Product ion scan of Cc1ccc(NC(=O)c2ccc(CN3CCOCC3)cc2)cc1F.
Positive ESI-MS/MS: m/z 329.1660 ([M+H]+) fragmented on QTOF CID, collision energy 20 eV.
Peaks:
1) 86.0604/4 (C4H8NO+)
2) 118.0418/3 (C8H6O+)
3) 119.0497/28
4) 214.1027/3 (C14H13FN+)
5) 242.0981/72 (C15H13FNO+)
6) 244.1093/3
7) 329.1667/100 (C19H22FN2O2+)
CCS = 191.2
